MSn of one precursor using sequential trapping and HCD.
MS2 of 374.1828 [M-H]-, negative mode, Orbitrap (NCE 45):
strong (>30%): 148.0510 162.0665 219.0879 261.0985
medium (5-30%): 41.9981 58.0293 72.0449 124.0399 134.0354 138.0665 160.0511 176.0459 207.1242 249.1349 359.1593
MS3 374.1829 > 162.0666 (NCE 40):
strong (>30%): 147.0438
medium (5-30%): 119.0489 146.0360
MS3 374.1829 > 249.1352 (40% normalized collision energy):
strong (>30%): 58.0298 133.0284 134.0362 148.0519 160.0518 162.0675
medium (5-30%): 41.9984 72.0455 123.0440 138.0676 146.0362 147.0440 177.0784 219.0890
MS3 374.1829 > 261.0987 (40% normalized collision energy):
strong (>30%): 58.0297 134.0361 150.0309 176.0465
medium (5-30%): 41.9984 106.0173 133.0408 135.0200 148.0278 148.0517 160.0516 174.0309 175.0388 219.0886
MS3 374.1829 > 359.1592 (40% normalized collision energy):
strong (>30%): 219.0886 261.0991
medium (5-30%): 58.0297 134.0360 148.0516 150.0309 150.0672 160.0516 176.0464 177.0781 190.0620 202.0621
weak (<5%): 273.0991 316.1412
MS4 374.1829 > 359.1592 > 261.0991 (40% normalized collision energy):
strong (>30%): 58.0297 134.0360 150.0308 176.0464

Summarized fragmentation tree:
C18H24N5O4- -(C10H16N2O3)-> C8H8N3O-
C18H24N5O4- -(C6H7NO2)-> C12H17N4O2-
C18H24N5O4- -(C6H11NO)-> C12H13N4O3-
C18H24N5O4- -(CH3)-> C17H21N5O4- -(C5H8NO)-> C12H13N4O3-
{"formula": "C18H25N5O4", "smiles": "COc1ccc(NC(=O)C2CCNC(=O)C2)c(N2CCN(C(C)=O)CC2)n1"}
